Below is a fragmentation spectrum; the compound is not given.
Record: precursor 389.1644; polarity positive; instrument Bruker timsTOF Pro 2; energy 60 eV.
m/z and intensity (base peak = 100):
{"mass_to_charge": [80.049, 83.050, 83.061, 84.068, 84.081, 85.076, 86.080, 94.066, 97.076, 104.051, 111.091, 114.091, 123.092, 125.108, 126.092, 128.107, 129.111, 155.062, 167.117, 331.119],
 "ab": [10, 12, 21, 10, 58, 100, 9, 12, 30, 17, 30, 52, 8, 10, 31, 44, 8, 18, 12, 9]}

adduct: [M+H]+
formula: C19H24N4O3S
smiles: O=S(=O)(c1cnc(-c2ccccc2)nc1)N1CCN(C2CCOCC2)CC1
